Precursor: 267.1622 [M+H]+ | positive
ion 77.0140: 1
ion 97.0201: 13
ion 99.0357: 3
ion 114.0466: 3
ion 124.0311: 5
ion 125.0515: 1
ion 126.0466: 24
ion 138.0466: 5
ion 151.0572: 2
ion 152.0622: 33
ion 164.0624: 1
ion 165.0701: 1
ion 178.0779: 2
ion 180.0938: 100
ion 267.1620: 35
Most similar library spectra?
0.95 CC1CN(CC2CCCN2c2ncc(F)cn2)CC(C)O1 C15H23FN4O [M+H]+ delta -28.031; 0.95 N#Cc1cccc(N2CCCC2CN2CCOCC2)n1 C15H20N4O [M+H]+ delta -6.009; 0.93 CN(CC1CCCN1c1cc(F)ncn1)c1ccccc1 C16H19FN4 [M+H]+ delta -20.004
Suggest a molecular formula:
C13H19FN4O
Annotated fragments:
180.0938 C9H11FN3+, 152.0622 C7H7FN3+, 138.0466 C6H5FN3+, 126.0466 C5H5FN3+, 124.0311 C5H3FN3+, 97.0201 C4H2FN2+
Neutral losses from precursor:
C4H9NO (morpholine) to 180.0938
What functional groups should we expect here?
tertiary amine; morpholine; pyrrolidine; pyrimidine; aryl fluoride
Q: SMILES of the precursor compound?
Fc1cnc(N2CCCC2CN2CCOCC2)nc1
Instrument:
Bruker timsTOF Pro 2
CE:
stepped 20/40/60 eV
Collision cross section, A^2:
156.7
